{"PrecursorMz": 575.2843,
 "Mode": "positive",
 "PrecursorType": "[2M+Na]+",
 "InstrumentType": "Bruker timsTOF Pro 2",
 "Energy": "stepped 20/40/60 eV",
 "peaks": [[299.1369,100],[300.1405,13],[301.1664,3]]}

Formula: C15H20N2O3
